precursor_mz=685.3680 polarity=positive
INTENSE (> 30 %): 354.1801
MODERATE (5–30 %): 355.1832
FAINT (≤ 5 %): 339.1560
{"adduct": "[2M+Na]+", "neutral_mass": "331.1896", "formula": "C18H25N3O3", "instrument": "Bruker timsTOF Pro 2", "collision_energy": "20/40/60 eV combined", "ccs": "246.7"}
